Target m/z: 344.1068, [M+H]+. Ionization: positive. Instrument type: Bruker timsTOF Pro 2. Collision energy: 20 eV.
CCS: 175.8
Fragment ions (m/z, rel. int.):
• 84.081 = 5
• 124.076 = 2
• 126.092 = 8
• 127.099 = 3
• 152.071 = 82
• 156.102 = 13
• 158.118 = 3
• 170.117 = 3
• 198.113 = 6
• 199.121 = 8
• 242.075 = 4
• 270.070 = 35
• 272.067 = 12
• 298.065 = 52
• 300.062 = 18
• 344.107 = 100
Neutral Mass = 343.0987
Precursor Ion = C16H20ClFNO4+
Neutral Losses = C2H6O (ethanol) to 298.065, C3H6O2 (C3H6O2 (methyl acetate or propionic acid)) to 270.070
Diagnostic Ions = 84.081 = tetrahydropyridinium (piperidine type)
Formula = C16H19ClFNO4
Rdbe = 7
Groups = ester; amide; benzene ring; piperidine; aryl fluoride; aryl chloride
Smiles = O(CC(=O)N1CCCC(C(=O)OCC)C1)c1ccc(F)cc1Cl
